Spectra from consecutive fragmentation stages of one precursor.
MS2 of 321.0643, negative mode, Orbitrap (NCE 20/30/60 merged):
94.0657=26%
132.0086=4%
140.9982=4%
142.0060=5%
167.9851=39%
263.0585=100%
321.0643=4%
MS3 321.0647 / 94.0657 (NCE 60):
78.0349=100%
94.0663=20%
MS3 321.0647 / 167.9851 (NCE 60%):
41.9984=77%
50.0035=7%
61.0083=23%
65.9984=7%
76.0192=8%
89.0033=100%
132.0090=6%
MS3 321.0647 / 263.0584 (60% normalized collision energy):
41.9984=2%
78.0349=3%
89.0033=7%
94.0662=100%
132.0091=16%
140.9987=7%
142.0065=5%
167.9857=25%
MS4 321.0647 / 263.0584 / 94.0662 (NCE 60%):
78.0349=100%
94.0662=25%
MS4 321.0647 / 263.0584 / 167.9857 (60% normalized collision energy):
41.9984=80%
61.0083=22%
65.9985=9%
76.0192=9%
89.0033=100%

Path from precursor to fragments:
C15H14ClN2O4-, minus C9H6ClNO4 gives C6H8N-
C15H14ClN2O4-, minus C8H11NO2 gives C7H3ClNO2-
C15H14ClN2O4-, minus C2H2O2 gives C13H12ClN2O2-, minus C7H4ClNO2 gives C6H8N-
C15H14ClN2O4-, minus C2H2O2 gives C13H12ClN2O2-, minus C6H9N gives C7H3ClNO2-
Which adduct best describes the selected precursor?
[M-H]-
What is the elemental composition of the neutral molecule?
C15H15ClN2O4
Proposed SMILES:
Cc1cc(C(=O)Nc2ccc(OCC(=O)O)c(Cl)c2)c(C)[nH]1
